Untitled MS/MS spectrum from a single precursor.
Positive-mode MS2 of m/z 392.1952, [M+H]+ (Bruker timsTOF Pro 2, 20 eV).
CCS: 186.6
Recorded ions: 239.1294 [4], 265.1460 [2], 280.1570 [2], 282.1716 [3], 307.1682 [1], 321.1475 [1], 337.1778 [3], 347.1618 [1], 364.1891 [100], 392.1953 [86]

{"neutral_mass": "391.1869", "precursor_ion": "C19H22N9O+", "fragments": "239.1294 C14H15N4+", "formula": "C19H21N9O", "rdbe": "14", "groups": "amide; pyridine; piperazine; pyrimidine", "smiles": "O=C(Cn1cnnn1)N1CCN(c2nc(-c3cccnc3)nc3c2CCC3)CC1"}
